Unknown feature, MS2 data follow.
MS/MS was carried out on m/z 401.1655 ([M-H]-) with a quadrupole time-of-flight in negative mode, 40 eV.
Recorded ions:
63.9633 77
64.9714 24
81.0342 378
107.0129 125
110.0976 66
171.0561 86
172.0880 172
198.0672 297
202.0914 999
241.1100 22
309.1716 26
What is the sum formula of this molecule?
C20H26N4O3S
Identify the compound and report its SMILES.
C1CS(=O)(=O)C2(CCCCC2)CN1C(=O)Nc1cnn(Cc2ccccc2)c1
